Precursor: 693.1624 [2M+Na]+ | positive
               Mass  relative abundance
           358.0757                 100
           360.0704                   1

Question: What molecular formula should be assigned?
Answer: C16H18ClN3OS
Question: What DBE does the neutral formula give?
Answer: 9
Question: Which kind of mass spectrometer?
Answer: Bruker timsTOF Pro 2
Question: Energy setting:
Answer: 20/40/60 eV combined
Question: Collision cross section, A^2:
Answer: 244.5
